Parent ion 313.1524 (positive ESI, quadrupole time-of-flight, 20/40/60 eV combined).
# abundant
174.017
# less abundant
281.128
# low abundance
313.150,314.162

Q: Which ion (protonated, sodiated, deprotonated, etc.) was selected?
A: [M+Na]+
Q: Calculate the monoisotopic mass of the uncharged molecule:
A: 290.1630
Q: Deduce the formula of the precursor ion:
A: C16H22N2NaO3+
Q: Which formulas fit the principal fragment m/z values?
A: 281.128 C15H18N2NaO2+, 174.017 C7H5NNaO3+
Q: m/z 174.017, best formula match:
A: C7H5NNaO3+
Q: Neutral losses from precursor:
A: CH4O (methanol) to 281.128
Q: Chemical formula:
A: C16H22N2O3
Q: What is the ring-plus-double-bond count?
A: 7
Q: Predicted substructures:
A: ester, amide, methoxy
Q: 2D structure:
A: COC(=O)c1ccc(C(=O)N(CCC2CC2)CC2CC2)[nH]1
Q: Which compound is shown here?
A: methyl 5-[(2-cyclopropylethyl)(cyclopropylmethyl)carbamoyl]-1H-pyrrole-2-carboxylate
